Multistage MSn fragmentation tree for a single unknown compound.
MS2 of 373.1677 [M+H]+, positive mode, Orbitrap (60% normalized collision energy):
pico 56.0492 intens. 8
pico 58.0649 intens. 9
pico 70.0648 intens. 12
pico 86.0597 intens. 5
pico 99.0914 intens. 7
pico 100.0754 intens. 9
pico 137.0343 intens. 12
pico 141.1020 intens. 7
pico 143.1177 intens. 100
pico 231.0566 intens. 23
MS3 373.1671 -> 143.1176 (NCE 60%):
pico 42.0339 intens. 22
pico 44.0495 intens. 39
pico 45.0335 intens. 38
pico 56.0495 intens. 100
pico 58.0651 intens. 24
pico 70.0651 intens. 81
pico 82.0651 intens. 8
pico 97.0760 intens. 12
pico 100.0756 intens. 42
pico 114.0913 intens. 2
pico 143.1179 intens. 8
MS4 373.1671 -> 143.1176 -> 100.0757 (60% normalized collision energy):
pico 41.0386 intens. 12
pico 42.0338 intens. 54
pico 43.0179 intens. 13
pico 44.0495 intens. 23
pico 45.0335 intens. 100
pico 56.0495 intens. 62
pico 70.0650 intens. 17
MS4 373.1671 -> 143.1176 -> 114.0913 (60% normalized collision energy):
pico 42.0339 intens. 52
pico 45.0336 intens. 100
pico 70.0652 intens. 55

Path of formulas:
C19H22FN4O3+ -(C12H7FN2O2)-> C7H15N2O+ -(C2H5N)-> C5H10NO+
C19H22FN4O3+ -(C12H7FN2O2)-> C7H15N2O+ -(CH3N)-> C6H12NO+
formula: C19H21FN4O3
smiles: O=C(Nc1ccc(Oc2ccc(F)cc2)nc1)N1CCN2CCOCC2C1
name: N-[6-(4-fluorophenoxy)pyridin-3-yl]-octahydropyrazino[2,1-c][1,4]oxazine-8-carboxamide
